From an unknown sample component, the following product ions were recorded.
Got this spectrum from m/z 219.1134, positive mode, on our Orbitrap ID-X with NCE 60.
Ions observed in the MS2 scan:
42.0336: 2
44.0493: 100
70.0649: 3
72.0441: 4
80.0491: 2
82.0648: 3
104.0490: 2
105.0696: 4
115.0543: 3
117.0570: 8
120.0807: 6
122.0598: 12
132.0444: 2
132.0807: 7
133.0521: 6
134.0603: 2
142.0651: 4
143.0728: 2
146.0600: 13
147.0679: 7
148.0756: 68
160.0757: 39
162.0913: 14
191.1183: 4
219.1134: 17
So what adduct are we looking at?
[M+H]+
Write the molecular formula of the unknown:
C12H14N2O2
Exam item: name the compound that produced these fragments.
N-Formylcytisine
Structure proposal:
O=CN1CC2CC(C1)c1cccc(=O)n1C2
